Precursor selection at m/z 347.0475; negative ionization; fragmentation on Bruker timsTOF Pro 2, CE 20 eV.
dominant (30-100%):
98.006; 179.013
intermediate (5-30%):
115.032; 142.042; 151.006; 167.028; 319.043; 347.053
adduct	[M-H]-
formula	C14H13ClN6OS
fragments	179.013 C7H4ClN4-, 167.028 C7H7N2OS-, 98.006 C4H4NS-
rdbe	11
smiles	Cc1csc(C(C)NC(=O)c2ccc(-n3cnnn3)cc2Cl)n1
